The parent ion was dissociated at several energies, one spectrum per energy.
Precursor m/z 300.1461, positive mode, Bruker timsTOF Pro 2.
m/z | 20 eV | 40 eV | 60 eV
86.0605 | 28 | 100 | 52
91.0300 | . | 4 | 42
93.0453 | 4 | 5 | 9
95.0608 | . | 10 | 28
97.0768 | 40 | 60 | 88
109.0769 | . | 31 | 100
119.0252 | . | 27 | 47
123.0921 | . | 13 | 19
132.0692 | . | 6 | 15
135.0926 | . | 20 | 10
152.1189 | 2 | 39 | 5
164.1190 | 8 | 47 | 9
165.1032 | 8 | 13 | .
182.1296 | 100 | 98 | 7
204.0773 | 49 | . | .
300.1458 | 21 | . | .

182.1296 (C9H16N3O+) is most intense at low collision energy but is overtaken by 109.0769 (C6H9N2+) at high collision energy.
State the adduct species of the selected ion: [M+H]+. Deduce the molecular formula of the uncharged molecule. C15H17N5O2. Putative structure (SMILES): Cc1c(C2OCCC2NC(=O)c2cc(C#N)c[nH]2)cnn1C. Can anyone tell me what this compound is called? 4-cyano-N-[(2R,3S)-2-(1,5-dimethyl-1H-pyrazol-4-yl)oxolan-3-yl]-1H-pyrrole-2-carboxamide.
